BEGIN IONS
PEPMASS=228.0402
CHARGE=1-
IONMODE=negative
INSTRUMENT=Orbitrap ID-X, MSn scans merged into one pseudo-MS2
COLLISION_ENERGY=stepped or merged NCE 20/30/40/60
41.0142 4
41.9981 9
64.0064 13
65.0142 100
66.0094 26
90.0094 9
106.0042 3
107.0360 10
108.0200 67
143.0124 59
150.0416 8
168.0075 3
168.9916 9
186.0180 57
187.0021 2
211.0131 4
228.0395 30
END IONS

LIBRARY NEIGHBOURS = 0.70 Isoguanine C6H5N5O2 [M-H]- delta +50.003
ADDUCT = [M-H]-
NEUTRAL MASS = 229.0479
FORMULA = C6H8ClN7O
DIAGNOSTIC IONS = 41.9981 = cyanate
CLASS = Diazines / Pyrazines
GROUPS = guanidine, aryl chloride
NAME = Amiloride
SMILES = NC(N)=NC(=O)c1nc(Cl)c(N)nc1N
